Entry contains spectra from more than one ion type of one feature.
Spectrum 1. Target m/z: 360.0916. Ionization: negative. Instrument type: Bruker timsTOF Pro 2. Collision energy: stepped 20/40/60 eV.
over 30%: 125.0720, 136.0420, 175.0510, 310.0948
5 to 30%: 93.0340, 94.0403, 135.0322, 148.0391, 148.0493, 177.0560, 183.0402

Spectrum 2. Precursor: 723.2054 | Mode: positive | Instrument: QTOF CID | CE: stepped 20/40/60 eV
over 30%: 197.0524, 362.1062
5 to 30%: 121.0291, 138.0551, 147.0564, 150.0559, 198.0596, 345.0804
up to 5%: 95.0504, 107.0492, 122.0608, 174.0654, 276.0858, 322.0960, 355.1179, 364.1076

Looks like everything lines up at 361.0989 from 360.0916 as [M-H]-, 361.0991 from 723.2054 as [2M+H]+ neutral.
1. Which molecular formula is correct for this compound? C16H13F2N5O3
2. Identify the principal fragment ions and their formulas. from the [M-H]- precursor, 310.0948 C15H12N5O3-; 148.0391 C8H6NO2-; 93.0340 C6H5O-
3. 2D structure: NC(=O)c1ccc(OCc2nnnn2-c2ccc(OC(F)F)cc2)cc1
